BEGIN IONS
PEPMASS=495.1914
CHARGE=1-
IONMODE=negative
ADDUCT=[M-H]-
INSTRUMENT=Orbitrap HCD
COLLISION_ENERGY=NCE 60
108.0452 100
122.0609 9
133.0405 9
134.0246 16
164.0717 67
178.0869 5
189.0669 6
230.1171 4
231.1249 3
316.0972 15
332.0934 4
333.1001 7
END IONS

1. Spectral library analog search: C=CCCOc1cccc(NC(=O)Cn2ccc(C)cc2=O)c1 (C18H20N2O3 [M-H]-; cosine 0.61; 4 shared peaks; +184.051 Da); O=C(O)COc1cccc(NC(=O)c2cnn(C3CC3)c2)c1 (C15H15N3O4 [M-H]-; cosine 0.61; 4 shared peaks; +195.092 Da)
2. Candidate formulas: C25H29ClN6O3 (-0.6 ppm), C24H37N2O3PS2 (+0.7 ppm), C21H27F3N8OS (+1.2 ppm), C21H35F2N2O5PS (+2.9 ppm); 167 CHNOPSFCl formulas within 5 ppm
3. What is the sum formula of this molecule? C25H29ClN6O3
4. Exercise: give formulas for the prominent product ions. 164.0717 C9H10NO2-, 134.0246 C7H4NO2-, 108.0452 C6H6NO-
5. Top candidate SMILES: CCC(=O)Nc1cccc(Oc2nc(Nc3ccc(N4CCN(C)CC4)cc3OC)ncc2Cl)c1
